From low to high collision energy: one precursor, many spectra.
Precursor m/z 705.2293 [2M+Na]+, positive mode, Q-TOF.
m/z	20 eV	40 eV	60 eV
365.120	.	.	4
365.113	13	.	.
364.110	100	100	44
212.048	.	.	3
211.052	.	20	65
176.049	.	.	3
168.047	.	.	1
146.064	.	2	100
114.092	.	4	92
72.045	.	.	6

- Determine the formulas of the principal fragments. 146.064 C6H12NOS+, 114.092 C6H12NO+
- Candidate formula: C18H19N3O2S
- Annotated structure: CN(C)C(=O)CCCSc1nnc(-c2cccc3ccccc23)o1
